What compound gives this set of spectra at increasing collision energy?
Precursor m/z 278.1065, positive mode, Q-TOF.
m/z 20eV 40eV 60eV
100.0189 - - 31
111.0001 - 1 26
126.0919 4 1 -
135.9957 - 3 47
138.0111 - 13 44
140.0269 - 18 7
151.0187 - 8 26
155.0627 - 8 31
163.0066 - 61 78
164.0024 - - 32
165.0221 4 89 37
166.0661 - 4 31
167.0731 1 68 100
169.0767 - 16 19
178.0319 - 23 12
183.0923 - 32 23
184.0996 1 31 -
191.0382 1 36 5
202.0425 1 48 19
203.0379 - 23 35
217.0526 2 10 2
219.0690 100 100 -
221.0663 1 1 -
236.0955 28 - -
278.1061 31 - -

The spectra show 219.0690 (C12H12ClN2+) as the strongest signal at low energy, with 167.0731 (C12H9N+) taking its place at high energy.
ADDUCT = [M+H]+
FRAGMENTS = 236.0955 C12H15ClN3+, 219.0690 C12H12ClN2+, 217.0526 C12H10ClN2+, 203.0379 C11H8ClN2+, 202.0425 C12H9ClN+, 191.0382 C10H8ClN2+, 184.0996 C12H12N2+, 183.0923 C12H11N2+
FORMULA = C14H16ClN3O
SMILES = c1c(Cl)ccc(N2CCC(NC(C)=O)CC2)c1C#N
NAME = N-[1-(4-chloro-2-cyanophenyl)piperidin-4-yl]acetamide
